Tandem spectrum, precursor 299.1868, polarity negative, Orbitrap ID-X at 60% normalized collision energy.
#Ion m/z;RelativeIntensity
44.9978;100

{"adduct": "[M+HCOO]-", "candidate_formulas": "C15H26O3 (+1.6 ppm)", "formula": "C15H26O3"}
